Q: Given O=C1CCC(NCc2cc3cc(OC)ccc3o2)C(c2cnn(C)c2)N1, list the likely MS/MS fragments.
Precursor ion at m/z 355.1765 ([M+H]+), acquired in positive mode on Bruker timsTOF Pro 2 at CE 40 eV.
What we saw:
m/z	rel. int.	Ion
95.0601	61	C5H7N2+
118.0413	51	C6H4N3+
146.0373	74	C7H4N3O+
161.0600	1000	C10H9O2+
165.1042	31	C9H13N2O+
202.0858	28
267.1151	71	C16H15N2O2+
326.1542	33	C18H20N3O3+
